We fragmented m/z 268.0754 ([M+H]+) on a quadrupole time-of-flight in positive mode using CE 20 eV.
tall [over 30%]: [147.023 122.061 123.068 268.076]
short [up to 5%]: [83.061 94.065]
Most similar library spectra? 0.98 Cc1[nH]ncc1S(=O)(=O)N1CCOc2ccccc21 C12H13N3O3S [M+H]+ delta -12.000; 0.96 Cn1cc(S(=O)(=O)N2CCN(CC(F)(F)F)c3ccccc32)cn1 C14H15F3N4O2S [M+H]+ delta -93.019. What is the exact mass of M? 267.0678. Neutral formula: C11H13N3O3S. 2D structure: Cc1cccc(NS(=O)(=O)c2cnn(C)c2)c1O.
